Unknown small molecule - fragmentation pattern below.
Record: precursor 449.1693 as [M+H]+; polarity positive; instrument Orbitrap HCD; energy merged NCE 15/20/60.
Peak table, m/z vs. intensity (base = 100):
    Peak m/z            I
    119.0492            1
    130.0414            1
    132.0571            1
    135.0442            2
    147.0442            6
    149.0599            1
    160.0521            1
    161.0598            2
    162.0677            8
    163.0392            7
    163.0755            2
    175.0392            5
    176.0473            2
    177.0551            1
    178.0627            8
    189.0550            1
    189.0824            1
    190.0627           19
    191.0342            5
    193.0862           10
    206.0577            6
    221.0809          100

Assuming [M+H]+, what neutral mass results? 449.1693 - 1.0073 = 448.1620 Da.
Only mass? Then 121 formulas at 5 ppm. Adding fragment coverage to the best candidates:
C20H24F4N2O5 -0.2 ppm, 100%
C18H21FN8O5 +0.3 ppm, 100%
C23H23F3N2O4 +2.3 ppm, 100%
Explained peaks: C23H23F3N2O4 ties C20H24F4N2O5. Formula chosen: C23H23F3N2O4 (+2.3 ppm, RDBE 12).
Proposed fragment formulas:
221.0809 C12H13O4+, loss of C11H11F3N2
193.0862 C11H13O3+, loss of C12H11F3N2O
190.0627 C11H10O3+, loss of C12H14F3N2O
178.0627 C10H10O3+, loss of C13H14F3N2O
163.0392 C9H7O3+, loss of C14H17F3N2O; caffeoyl acylium
162.0677 C10H10O2+, loss of C13H14F3N2O2
147.0442 C9H7O2+, loss of C14H17F3N2O2; coumaroyl acylium
Each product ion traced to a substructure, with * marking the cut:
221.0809 *C(=O)C=Cc1cc(OC)c(OC)c(OC)c1
193.0862 *C=Cc1cc(OC)c(OC)c(OC)c1
The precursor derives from TG6-10-1 (C23H23F3N2O4), SMILES COc1cc(C=CC(=O)NCCn2c(C(F)(F)F)cc3ccccc32)cc(OC)c1OC.
